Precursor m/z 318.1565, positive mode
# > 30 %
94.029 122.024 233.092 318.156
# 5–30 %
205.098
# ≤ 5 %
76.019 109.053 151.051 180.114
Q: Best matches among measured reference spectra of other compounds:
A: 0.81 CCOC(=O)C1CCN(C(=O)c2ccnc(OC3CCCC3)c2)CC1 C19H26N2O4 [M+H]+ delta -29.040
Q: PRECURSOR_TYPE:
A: [M+H]+
Q: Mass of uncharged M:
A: 317.1488
Q: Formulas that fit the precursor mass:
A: C15H19N5O3 (+1.4 ppm), C9H25Cl2N7O (-1.7 ppm), C12H20FN5O4 (-2.2 ppm), C13H16FN9 (-6.5 ppm), C9H24ClN5O5 (+8.3 ppm); 31 CHNOPSFCl formulas within 10 ppm
Q: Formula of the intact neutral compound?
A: C15H19N5O3
Q: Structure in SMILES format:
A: CN(C)c1noc(C2CCCN(C(=O)c3cncc(O)c3)C2)n1
Q: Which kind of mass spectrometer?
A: Bruker timsTOF Pro 2
Q: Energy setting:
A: 20/40/60 eV combined
Q: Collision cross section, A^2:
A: 173.0
